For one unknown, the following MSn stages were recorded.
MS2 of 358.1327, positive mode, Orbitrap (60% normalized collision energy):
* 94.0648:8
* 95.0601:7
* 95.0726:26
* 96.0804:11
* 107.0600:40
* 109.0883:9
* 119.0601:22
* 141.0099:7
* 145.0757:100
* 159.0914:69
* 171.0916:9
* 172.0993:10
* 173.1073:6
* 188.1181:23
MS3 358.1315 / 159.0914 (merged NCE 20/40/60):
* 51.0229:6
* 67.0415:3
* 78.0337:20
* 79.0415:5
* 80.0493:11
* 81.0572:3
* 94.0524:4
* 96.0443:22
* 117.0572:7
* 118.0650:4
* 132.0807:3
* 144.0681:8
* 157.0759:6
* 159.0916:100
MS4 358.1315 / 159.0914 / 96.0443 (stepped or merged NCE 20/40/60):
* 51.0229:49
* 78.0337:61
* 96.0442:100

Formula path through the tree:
C19H21ClN3O2+, minus C9H10ClNO2 gives C10H11N2+
{"adduct": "[M+H]+", "formula": "C19H20ClN3O2", "smiles": "O=C(COc1ccc(Cl)cc1)N1CCC2CN(c3ccccn3)CC21", "name": "2-(4-chlorophenoxy)-1-[5-(pyridin-2-yl)-octahydropyrrolo[3,4-b]pyrrol-1-yl]ethan-1-one"}
